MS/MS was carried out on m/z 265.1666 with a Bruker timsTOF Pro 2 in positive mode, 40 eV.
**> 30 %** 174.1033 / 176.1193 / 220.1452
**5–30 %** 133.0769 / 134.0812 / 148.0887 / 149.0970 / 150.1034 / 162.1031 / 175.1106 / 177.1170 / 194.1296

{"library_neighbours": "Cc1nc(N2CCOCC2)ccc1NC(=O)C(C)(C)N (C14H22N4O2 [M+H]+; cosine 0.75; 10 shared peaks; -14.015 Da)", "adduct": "[M+H]+", "formula": "C13H20N4O2", "fragments": "220.1452 C12H18N3O+, 194.1296 C10H16N3O+, 176.1193 C10H14N3+, 174.1033 C10H12N3+, 162.1031 C9H12N3+, 150.1034 C8H12N3+, 148.0887 C8H10N3+, 133.0769 C8H9N2+", "neutral_losses": "CH3NO (formamide (or NH3 + CO)) to 220.1452", "name": "(2S)-2-amino-N-[2-methyl-6-(morpholin-4-yl)pyridin-3-yl]propanamide", "smiles": "Cc1nc(N2CCOCC2)ccc1NC(=O)C(C)N"}
